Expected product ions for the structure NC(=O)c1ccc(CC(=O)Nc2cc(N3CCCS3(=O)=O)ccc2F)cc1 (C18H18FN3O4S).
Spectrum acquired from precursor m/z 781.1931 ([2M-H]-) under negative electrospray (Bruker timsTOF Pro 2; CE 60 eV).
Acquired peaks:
134.061: 100.0
160.041: 5.2
278.095: 5.0
370.087: 6.9
CCS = 248.5
